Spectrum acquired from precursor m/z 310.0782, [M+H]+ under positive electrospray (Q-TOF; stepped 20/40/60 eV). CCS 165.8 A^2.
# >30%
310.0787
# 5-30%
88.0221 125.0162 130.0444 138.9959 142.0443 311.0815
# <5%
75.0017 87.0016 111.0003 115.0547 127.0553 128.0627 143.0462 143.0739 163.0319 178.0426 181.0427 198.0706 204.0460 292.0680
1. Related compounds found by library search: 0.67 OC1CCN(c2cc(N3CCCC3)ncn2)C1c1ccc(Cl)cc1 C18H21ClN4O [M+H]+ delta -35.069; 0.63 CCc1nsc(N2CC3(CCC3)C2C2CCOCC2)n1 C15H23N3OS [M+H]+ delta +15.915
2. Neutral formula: C14H16ClN3OS
3. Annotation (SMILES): CCc1nsc(N2CCC(O)C2c2ccc(Cl)cc2)n1
